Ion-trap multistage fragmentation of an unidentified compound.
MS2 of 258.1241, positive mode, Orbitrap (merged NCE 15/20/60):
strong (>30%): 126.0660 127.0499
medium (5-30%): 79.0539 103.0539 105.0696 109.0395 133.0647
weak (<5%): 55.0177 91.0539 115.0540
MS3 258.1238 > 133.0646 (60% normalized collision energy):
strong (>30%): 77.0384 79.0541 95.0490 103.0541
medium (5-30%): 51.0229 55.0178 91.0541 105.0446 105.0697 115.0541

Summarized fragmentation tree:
C14H16N3O2+ -(C5H7N3O)-> C9H9O+
ADDUCT: [M+H]+
FORMULA: C14H15N3O2
SMILES: Cn1cnc(C(=O)NC2c3ccccc3CC2O)c1
